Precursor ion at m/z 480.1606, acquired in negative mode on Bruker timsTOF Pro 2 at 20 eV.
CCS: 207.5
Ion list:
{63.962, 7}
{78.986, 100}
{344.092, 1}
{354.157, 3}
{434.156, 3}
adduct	[M+HCOO]-
neutral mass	435.1628
precursor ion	C22H27FN3O6S-
fragments	434.156 C21H25FN3O4S-; 78.986 CH3O2S-; 63.962 O2S-
neutral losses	CH2O2 (formic acid from the adduct) to 434.156
formula	C21H26FN3O4S
rdbe	10
groups	amide, aniline nitrogen, sulfonamide, benzene ring, aryl fluoride
name	2-{N-ethyl-2-[N-(2-methylphenyl)methanesulfonamido]acetamido}-N-[(4-fluorophenyl)methyl]acetamide
smiles	CCN(CC(=O)NCc1ccc(F)cc1)C(=O)CN(c1ccccc1C)S(C)(=O)=O
